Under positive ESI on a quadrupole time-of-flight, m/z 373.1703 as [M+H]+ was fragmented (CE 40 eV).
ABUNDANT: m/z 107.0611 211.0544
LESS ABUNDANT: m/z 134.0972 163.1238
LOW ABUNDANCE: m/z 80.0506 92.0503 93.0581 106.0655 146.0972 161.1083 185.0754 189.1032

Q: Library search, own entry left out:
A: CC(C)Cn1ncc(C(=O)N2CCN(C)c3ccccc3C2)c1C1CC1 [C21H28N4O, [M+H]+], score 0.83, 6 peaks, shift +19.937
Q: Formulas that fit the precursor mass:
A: C19H24N4O2S (+2.8 ppm), C13H26F2N4O4S (-3.4 ppm), C16H25F5N2S (-7.6 ppm), C14H29ClN2O7 (-8.9 ppm), C15H20N10S (+10.0 ppm); 81 CHNOPSFCl formulas within 10 ppm
Q: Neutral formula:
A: C19H24N4O2S
Q: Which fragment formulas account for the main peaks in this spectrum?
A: 189.1032 C11H13N2O+, 163.1238 C10H15N2+, 134.0972 C9H12N+, 107.0611 C6H7N2+, 80.0506 C5H6N+
Q: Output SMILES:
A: CC1(C)CN(C(=O)Nc2ncc(C3CCOCC3)s2)C1c1ccncc1
Q: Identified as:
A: 3,3-dimethyl-N-[5-(oxan-4-yl)-1,3-thiazol-2-yl]-2-(pyridin-4-yl)azetidine-1-carboxamide
